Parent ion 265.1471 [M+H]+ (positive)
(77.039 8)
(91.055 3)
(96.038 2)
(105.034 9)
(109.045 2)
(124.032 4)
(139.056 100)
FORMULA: C13H17FN4O
FRAGMENTS: 139.056 C8H8FO+, 105.034 C7H5O+, 77.039 C6H5+
DIAGNOSTIC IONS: 109.045 = fluorobenzyl, 77.039 = phenyl
SMILES: COc1ccc(CN(C)Cc2cn(C)nn2)cc1F
INSTRUMENT: Bruker timsTOF Pro 2
COLLISION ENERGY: 40 eV
CCS: 161.4
